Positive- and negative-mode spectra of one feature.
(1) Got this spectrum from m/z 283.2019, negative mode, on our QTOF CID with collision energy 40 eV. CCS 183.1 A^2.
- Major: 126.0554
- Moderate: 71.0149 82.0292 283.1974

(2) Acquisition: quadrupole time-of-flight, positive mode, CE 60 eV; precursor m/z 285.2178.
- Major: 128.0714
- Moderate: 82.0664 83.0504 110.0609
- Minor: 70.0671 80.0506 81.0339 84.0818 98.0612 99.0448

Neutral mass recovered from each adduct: 284.2092 from 283.2019 as [M-H]-; 284.2105 from 285.2178 as [M+H]+.
Question: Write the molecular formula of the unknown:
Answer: C15H28N2O3
Question: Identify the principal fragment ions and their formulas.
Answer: from the [M+H]+ precursor, 128.0714 C6H10NO2+; 110.0609 C6H8NO+; 83.0504 C5H7O+; 82.0664 C5H8N+; 70.0671 C4H8N+
Question: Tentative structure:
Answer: CC(C)CN(CC(C)C)C(=O)CN1CCC(C(=O)O)C1
Question: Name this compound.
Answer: 1-{[bis(2-methylpropyl)carbamoyl]methyl}pyrrolidine-3-carboxylic acid
